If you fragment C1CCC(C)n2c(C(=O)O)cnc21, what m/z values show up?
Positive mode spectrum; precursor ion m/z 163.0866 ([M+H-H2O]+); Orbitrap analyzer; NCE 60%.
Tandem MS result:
Dominant (> 30 %): 80.036; 106.052; 121.076
Intermediate (5–30 %): 52.018; 66.033; 79.029; 81.044; 93.044; 119.060; 163.086
